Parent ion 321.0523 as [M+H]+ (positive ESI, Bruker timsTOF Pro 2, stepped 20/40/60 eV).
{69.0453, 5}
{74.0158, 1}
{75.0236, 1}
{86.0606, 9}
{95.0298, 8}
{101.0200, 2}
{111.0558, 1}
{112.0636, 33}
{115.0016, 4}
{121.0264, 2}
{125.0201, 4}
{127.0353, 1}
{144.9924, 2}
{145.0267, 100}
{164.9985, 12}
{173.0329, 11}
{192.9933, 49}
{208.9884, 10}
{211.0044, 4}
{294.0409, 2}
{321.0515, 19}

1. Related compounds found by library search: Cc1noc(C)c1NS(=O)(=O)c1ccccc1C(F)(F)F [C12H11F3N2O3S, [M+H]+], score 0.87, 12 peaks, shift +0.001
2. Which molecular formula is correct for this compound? C12H11F3N2O3S
3. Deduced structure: Cc1noc(C)c1NS(=O)(=O)c1ccc(C(F)(F)F)cc1
